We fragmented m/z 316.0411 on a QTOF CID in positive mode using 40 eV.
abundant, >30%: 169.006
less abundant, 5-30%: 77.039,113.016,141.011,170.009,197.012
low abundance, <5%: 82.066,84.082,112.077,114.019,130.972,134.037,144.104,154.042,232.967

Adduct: [M+H]+
Neutral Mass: 315.0332
Diagnostic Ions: 77.039 = phenyl
Formula: C13H14ClNO4S
Groups: carboxylic acid; sulfonamide; benzene ring; aryl chloride; alkyne
Smiles: CC#CCN(C)S(=O)(=O)c1cc(Cl)c(C)c(C(=O)O)c1
